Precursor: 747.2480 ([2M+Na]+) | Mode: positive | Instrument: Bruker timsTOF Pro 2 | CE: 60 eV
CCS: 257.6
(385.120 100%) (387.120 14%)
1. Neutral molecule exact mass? 362.1300
2. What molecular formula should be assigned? C18H22N2O4S
3. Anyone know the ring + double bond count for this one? 9
